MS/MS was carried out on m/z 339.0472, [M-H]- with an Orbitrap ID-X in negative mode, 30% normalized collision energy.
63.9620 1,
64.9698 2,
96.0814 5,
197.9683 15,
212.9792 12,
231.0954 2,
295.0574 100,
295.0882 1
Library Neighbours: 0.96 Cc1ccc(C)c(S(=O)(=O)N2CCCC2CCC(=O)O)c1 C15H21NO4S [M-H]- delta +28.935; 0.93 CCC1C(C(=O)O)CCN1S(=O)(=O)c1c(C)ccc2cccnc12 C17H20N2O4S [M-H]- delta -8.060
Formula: C14H16N2O4S2
Fragments: 295.0574 C13H15N2O2S2-, 212.9792 C7H5N2O2S2-, 197.9683 C7H4NO2S2-, 96.0814 C6H10N-
Rdbe: 8
Smiles: CCC1C(C(=O)O)CCN1S(=O)(=O)c1cnc2ccsc2c1
